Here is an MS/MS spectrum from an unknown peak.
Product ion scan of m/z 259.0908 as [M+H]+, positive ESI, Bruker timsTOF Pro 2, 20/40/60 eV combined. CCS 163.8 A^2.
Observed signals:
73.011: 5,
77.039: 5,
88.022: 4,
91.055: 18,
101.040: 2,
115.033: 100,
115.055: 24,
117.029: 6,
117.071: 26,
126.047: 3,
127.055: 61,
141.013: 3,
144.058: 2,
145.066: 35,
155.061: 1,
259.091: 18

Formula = C14H14N2OS
Smiles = Cc1csc(NC(=O)C2CC2c2ccccc2)n1
